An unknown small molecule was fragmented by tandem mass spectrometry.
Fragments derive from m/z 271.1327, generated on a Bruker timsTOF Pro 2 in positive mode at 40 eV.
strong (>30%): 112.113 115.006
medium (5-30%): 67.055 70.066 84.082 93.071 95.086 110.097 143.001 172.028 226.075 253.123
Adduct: [M+H]+. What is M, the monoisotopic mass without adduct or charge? 270.1247. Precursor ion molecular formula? C12H20ClN4O+. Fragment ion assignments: 115.006 C4H4ClN2+; 112.113 C7H14N+; 95.086 C7H11+; 84.082 C5H10N+; 67.055 C5H7+. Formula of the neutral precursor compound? C12H19ClN4O. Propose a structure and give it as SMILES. NCCC1CCCCN1C(=O)Cn1cc(Cl)cn1.
